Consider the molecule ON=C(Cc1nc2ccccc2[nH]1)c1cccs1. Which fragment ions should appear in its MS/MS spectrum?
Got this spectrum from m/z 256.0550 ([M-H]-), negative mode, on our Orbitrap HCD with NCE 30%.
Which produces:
SHORT [≤ 5 %]	155.0492
MEDIUM [5–30 %]	117.0460 [C7H5N2-], 145.0410, 147.0567, 156.0570 [C9H6N3-], 206.0725, 225.0496 [C13H9N2S-], 238.0446 [C13H8N3S-], 256.0552 [C13H10N3OS-]
TALL [> 30 %]	226.0573, 239.0524 [C13H9N3S-]
